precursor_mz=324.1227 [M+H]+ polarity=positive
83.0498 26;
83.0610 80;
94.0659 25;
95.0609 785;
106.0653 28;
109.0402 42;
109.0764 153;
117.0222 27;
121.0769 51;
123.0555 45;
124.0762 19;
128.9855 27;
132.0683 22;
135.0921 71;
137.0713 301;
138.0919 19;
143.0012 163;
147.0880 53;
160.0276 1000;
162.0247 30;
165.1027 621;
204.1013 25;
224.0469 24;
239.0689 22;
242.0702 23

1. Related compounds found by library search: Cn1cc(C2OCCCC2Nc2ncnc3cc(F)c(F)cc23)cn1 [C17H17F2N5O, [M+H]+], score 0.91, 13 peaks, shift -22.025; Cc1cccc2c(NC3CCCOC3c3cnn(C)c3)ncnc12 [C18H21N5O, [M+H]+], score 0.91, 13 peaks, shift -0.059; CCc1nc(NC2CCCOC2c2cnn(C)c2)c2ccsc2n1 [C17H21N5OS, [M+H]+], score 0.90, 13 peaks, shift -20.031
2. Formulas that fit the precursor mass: C19H17NO4 (-1.0 ppm), C14H18ClN5O2 (+1.6 ppm), C13H18N5O3P (+2.2 ppm), C9H19Cl2N9 (+4.3 ppm), C16H18FNO5 (-4.6 ppm); 52 CHNOPSFCl formulas within 10 ppm
3. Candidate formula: C14H18ClN5O2
4. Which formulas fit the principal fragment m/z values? 165.1027 C9H13N2O+, 160.0276 C5H7ClN3O+, 143.0012 C5H4ClN2O+, 137.0713 C7H9N2O+, 95.0609 C5H7N2+
5. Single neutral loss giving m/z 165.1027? C5H6ClN3O
6. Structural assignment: COc1ncc(Cl)c(NC2CCCOC2c2cnn(C)c2)n1
7. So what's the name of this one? 5-chloro-2-methoxy-N-[(2R,3S)-2-(1-methyl-1H-pyrazol-4-yl)oxan-3-yl]pyrimidin-4-amine
8. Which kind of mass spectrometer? Bruker timsTOF Pro 2
9. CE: 40 eV
10. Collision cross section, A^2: 170.4
